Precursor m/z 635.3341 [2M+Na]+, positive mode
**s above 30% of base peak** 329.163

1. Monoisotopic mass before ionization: 306.1732
2. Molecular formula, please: C20H22N2O
3. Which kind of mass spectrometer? Bruker timsTOF Pro 2
4. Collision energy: 40 eV
5. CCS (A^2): 257.0
